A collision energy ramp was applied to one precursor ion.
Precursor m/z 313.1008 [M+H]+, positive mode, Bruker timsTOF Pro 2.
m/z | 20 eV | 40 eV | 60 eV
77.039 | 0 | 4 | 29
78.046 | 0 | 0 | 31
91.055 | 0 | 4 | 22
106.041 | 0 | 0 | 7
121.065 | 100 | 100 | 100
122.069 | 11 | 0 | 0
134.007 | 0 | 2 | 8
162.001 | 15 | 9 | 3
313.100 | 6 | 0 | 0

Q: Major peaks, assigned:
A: 162.001 C8H4NOS+; 121.065 C8H9O+; 91.055 C7H7+; 78.046 C6H6+; 77.039 C6H5+
Q: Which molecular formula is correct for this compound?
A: C17H16N2O2S
Q: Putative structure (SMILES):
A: COc1ccc(CN(C)C(=O)c2ccc3ncsc3c2)cc1
